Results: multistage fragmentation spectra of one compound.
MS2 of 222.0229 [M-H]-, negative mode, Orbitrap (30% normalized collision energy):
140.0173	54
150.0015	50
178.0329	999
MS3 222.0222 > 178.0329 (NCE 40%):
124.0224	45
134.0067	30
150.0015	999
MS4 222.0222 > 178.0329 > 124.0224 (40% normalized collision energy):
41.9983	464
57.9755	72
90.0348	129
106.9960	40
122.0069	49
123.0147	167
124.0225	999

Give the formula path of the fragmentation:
C10H8NO3S- -(CO2)-> C9H8NOS- -(C3H2O)-> C6H6NS-
Formula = C10H9NO3S
Smiles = O=C1CCSc2ccc(C(=O)O)cc2N1
